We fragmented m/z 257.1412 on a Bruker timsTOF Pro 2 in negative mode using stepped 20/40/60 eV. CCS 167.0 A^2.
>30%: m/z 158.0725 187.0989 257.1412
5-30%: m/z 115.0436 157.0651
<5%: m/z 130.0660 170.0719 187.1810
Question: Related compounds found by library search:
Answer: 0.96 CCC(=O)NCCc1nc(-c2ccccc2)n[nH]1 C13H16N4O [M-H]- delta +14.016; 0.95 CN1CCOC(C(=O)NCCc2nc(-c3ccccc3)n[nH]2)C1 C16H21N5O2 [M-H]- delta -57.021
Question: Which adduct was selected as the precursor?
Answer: [M-H]-
Question: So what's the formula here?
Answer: C14H18N4O
Question: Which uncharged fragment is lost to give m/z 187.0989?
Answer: C4H6O
Question: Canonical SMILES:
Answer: C(=O)(CCC)NCCc1nc(-c2ccccc2)n[nH]1
